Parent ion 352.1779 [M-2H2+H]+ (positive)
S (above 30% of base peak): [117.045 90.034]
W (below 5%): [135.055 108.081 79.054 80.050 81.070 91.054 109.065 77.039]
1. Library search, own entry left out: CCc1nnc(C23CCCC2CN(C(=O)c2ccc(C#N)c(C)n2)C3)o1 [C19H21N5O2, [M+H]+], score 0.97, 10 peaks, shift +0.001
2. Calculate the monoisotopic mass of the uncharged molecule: 355.2008
3. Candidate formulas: C13H31Cl2N7 (+0.3 ppm), C19H25N5O2 (+3.1 ppm), C16H35ClNO3P (-6.7 ppm); 33 CHNOPSFCl formulas within 10 ppm
4. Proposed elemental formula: C19H25N5O2
5. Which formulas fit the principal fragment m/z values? 117.045 C7H5N2+; 90.034 C6H4N+
6. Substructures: amide, methoxy, pyridine, pyrrolidine
7. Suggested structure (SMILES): COCc1n[nH]c(C2CN(C(=O)Cc3ccc(C)nc3)CC2C2CC2)n1
8. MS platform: Bruker timsTOF Pro 2
9. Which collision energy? 60 eV
10. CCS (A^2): 183.8
